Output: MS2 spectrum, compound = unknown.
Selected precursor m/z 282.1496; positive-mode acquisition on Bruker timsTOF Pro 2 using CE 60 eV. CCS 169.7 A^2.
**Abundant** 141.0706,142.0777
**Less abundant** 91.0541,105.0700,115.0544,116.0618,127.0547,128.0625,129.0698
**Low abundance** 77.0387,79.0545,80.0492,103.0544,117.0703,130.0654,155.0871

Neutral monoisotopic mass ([M+H-H2O]+): 282.1496 + 17.0033 = 299.1529 Da
With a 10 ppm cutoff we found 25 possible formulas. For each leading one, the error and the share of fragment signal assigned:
C18H21NO3 +2.5 ppm, 100%
C12H22N5O2P +5.9 ppm, 100%
C11H18FN7O2 +7.6 ppm, 100%
Coverage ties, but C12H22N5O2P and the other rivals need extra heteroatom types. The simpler C18H21NO3 is right (+2.5 ppm; RDBE 9).
Interpreting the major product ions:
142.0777 C11H10+, loss of C7H10NO2
141.0706 C11H9+, loss of C7H11NO2
129.0698 C10H9+, loss of C8H11NO2
128.0625 C10H8+, loss of C8H12NO2
127.0547 C10H7+, loss of C8H13NO2
115.0544 C9H7+, loss of C9H13NO2
105.0700 C8H9+, loss of C10H11NO2
Fragment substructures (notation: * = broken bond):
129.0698 *C1CC1(*)c1ccc(C)cc1
128.0625 *C1CC1(*)c1ccc(C)cc1
127.0547 *C1CC1(*)c1ccc(C)cc1
Verdict: C(=O)(O)C1CCC1C(=O)N1CC2CC2(c2ccc(C)cc2)C1 (formula C18H21NO3).
